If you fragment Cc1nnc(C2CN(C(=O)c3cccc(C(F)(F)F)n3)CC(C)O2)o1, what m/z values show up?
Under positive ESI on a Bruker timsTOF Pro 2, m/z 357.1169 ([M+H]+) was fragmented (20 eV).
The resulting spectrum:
127.051 → 5
166.098 → 4
174.017 → 6
213.064 → 10
231.075 → 65
257.066 → 10
273.085 → 31
281.066 → 2
288.061 → 3
297.097 → 3
299.076 → 21
315.107 → 12
339.107 → 6
357.118 → 100
